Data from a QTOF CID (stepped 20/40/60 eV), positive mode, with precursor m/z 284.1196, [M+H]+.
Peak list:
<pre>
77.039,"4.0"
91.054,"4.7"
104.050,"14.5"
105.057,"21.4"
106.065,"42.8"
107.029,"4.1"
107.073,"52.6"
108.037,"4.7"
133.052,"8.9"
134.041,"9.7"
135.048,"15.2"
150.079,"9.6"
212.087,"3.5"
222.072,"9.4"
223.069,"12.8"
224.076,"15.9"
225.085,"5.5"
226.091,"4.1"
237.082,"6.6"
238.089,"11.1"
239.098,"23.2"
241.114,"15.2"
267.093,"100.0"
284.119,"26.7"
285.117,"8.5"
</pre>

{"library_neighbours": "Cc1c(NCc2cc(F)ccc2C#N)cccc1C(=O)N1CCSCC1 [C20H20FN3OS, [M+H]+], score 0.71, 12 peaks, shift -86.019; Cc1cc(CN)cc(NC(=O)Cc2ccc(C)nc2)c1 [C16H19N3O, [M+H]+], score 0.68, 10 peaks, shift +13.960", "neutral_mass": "283.1121", "formula": "C16H14FN3O", "neutral_losses": "H3N (ammonia) to 267.093; CH3NO (formamide (or NH3 + CO)) to 239.098", "smiles": "Cc1c(NCc2cc(F)ccc2C#N)cccc1C(N)=O", "name": "3-{[(2-cyano-5-fluorophenyl)methyl]amino}-2-methylbenzamide"}
